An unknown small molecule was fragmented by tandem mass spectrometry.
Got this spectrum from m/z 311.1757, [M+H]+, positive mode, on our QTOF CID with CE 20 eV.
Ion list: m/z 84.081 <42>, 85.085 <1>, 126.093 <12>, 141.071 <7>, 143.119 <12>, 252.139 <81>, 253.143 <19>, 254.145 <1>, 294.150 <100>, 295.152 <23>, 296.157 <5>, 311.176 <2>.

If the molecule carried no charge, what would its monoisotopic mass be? 310.1681
Proposed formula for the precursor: C19H23N2O2+
Interpreted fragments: 294.150 C19H20NO2+, 252.139 C17H18NO+, 143.119 C7H15N2O+, 126.093 C7H12NO+, 84.081 C5H10N+
Propose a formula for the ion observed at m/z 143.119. C7H15N2O+
What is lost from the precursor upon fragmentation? H3N (ammonia) to 294.150
Anything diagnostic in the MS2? 84.081 = tetrahydropyridinium (piperidine type)
Neutral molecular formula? C19H22N2O2
What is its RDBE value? 10
functional_groups: amide, benzene ring, piperidine
Structural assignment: C(=O)(Cc1cccc2ccccc12)N1CCCCC1CC(N)=O
